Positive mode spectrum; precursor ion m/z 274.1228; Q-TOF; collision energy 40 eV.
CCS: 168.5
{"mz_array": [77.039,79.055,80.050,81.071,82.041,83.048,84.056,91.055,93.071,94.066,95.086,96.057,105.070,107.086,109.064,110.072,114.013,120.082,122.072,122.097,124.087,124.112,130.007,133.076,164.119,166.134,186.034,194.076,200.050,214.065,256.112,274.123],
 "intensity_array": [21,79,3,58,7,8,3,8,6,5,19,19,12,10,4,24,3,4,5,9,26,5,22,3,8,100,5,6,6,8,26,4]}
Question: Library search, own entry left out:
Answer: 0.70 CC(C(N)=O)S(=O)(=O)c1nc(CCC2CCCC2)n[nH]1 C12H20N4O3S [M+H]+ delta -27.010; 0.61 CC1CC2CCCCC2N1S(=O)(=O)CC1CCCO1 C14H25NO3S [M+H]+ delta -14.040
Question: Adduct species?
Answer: [M+H]+
Question: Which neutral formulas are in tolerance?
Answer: C11H17ClFN5 (-0.5 ppm), C9H13F2N7O (+2.0 ppm), C11H19N3O3S (+3.0 ppm), C10H22Cl2FN3 (-7.2 ppm), C11H22ClF2NS (+9.4 ppm); 24 CHNOPSFCl formulas within 10 ppm
Question: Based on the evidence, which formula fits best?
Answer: C11H19N3O3S
Question: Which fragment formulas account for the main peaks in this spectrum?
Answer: 256.112 C11H18N3O2S+, 166.134 C9H16N3+, 81.071 C6H9+
Question: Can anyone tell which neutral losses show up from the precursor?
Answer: H2O (water) to 256.112
Question: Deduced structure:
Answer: O=S(=O)(CCO)c1nc(CCC2CCCC2)n[nH]1
